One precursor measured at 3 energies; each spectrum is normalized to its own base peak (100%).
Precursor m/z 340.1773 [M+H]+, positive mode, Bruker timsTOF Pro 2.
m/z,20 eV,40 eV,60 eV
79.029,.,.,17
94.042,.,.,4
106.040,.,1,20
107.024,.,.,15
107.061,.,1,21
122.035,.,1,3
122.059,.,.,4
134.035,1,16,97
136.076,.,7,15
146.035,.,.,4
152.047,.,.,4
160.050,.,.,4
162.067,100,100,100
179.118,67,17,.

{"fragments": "179.118 C10H15N2O+; 162.067 C8H8N3O+; 136.076 C8H10NO+; 134.035 C6H4N3O+; 107.061 C6H7N2+; 107.024 C5H3N2O+; 106.040 C5H4N3+; 79.029 C4H3N2+", "formula": "C18H21N5O2", "smiles": "O=C(Nc1cnc(C2CC2)nc1)N1CCN(c2ccc(O)cc2)CC1"}
